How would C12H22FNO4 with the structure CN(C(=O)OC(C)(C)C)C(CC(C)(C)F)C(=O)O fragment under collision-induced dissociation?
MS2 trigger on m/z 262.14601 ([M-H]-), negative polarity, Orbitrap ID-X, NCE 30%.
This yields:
No.,ProductMz,Rel. Int.,label
1,57.03404,58,C3H5O-
2,73.06527,92,C4H9O-
3,96.08135,284,C6H10N-
4,124.07636,156,C7H10NO-
5,140.07122,69,C7H10NO2-
6,142.08694,67,C7H12NO2-
7,153.04258,56,C7H7NO3-
8,168.06615,999,C8H10NO3-
9,173.04878,85,
10,186.07688,79,C8H12NO4-
11,188.07235,728,C8H11FNO3-
12,242.13936,314,C12H20NO4-
